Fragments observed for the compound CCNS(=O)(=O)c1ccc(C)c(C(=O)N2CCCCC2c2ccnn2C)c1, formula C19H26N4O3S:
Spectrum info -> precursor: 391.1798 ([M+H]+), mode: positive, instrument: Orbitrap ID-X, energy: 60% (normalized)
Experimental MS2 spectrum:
big peaks [> 30 %]	119.0487 [C8H7O+], 183.0106 [C8H7O3S+], 226.0531 [C10H12NO3S+], 83.0599 [C4H7N2+], 134.0958 [C9H12N+], 135.0435
mid-size peaks [5–30 %]	91.0539 [C7H7+]
